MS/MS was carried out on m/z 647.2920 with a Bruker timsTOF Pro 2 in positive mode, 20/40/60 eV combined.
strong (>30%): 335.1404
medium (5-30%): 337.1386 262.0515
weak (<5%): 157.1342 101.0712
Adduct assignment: [2M+Na]+
Which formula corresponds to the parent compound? C15H24N2O3S
Precursor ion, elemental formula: C30H48N4NaO6S2+
Assign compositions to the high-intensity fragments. 262.0515 C11H13NNaO3S+; 101.0712 C4H9N2O+
Give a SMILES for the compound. Cc1ccc(S(=O)(=O)CC(C)NC(=O)NC(C)(C)C)cc1
